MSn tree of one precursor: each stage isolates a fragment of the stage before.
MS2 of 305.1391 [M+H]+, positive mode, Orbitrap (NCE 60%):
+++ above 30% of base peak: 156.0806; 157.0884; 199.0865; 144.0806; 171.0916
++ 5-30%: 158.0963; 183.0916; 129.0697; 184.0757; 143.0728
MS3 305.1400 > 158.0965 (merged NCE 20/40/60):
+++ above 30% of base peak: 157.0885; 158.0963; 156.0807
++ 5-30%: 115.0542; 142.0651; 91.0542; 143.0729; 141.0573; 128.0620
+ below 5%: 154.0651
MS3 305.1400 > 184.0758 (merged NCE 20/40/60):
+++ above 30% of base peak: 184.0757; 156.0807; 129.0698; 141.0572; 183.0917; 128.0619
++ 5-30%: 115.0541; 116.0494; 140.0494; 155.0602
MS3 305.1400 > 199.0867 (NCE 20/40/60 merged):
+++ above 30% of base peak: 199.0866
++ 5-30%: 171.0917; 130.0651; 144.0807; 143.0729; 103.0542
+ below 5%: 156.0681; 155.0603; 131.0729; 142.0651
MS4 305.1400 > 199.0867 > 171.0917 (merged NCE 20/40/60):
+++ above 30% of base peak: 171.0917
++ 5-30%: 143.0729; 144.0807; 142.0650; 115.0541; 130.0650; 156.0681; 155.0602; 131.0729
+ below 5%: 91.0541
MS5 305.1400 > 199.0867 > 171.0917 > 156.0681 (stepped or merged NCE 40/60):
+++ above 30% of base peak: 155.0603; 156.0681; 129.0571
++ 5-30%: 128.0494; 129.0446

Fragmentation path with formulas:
C18H17N4O+ -(C7H5N3O)-> C11H12N+
C18H17N4O+ -(C6H7N3)-> C12H10NO+
C18H17N4O+ -(C6H6N2)-> C12H11N2O+ -(CO)-> C11H11N2+ -(CH3)-> C10H8N2+
Question: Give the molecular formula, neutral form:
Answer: C18H16N4O
Question: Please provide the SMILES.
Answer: Cc1ccc2nc(C)c(C(=O)NN=Cc3cccnc3)cc2c1
Question: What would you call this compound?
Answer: 2,6-dimethyl-N'-(3-pyridinylmethylene)-3-quinolinecarbohydrazide
